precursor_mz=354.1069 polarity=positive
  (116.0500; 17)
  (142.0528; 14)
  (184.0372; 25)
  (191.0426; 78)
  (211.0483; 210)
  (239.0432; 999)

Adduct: [M+H]+
Candidate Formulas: C19H16FN3OS (-0.5 ppm), C16H14F3N3O3 (+2.5 ppm), C10H15F3N7O2P (+5.5 ppm), C12H23Cl2F2NO4 (+6.8 ppm); 95 CHNOPSFCl formulas within 10 ppm
Formula: C16H14F3N3O3
Fragments: 239.0432 C11H6F3N2O+, 211.0483 C10H6F3N2+
Rdbe: 10
Smiles: O=C(O)C1CCCN1C(=O)c1ccc(-n2ccc(C(F)(F)F)n2)cc1
Instrument: Bruker timsTOF Pro 2
Collision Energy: 40 eV
Ccs: 183.4
